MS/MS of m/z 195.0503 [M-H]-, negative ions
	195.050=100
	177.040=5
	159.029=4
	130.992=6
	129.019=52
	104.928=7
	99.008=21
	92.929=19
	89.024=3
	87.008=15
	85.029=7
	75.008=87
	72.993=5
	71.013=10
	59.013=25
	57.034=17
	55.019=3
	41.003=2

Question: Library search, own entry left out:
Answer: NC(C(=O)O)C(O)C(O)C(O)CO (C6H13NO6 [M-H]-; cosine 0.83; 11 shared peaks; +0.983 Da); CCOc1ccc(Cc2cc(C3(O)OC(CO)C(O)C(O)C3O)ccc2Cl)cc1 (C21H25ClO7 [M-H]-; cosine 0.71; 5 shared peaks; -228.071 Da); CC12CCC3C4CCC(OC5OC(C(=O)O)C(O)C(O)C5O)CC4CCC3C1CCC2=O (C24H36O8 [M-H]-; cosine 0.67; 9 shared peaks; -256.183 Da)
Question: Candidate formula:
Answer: C6H12O7
Question: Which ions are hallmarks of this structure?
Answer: 59.013 = acetate or sugar cross-ring ion
Question: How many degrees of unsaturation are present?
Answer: 1
Question: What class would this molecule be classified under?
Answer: Carbohydrates and carbohydrate conjugates
Question: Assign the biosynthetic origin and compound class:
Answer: Carbohydrates; Saccharides
Question: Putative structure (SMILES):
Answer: O=C(O)C(O)C(O)C(O)C(O)CO
Question: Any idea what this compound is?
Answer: gluconic acid
Question: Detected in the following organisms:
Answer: Escherichia coli, Arabidopsis thaliana, Vicia faba and 5 more
Question: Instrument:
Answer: Orbitrap ID-X, MSn scans merged into one pseudo-MS2
Question: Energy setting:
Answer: NCE 20/30/40/60 merged
